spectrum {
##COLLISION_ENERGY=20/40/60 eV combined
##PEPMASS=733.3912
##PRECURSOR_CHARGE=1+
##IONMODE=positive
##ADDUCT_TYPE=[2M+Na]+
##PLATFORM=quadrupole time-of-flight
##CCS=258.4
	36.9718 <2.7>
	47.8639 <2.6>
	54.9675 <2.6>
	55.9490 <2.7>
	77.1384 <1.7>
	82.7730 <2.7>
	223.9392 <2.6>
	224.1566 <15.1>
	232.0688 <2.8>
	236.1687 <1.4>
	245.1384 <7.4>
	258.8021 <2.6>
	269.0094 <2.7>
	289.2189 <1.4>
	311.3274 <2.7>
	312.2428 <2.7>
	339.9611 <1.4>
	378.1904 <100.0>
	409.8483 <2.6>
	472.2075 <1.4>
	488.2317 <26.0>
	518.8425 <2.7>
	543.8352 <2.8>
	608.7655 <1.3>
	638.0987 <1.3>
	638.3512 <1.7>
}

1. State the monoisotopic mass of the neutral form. 355.2008
2. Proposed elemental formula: C19H25N5O2
3. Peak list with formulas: 378.1904 C19H25N5NaO2+; 245.1384 C11H18N4NaO+
4. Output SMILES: COCc1n[nH]c(C2CN(C(=O)c3[nH]ccc3C3CC3)CC2C2CC2)n1
